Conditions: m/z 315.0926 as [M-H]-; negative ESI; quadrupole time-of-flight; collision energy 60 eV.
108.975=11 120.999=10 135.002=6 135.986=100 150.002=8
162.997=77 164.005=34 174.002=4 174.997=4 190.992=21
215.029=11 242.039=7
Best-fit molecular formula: C15H16N4O2S
Identify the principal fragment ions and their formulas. 242.039 C12H8N3OS-; 190.992 C8H3N2O2S-; 174.997 C8H3N2OS-; 164.005 C7H4N2OS-; 162.997 C7H3N2OS-; 150.002 C7H4NOS-; 135.002 C6H3N2S-; 120.999 C6H3NS-
Structure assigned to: 1-ethyl-N-(6-methoxy-1,3-benzothiazol-2-yl)-3-methyl-1H-pyrazole-5-carboxamide
Any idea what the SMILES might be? CCn1nc(C)cc1C(=O)Nc1nc2ccc(OC)cc2s1
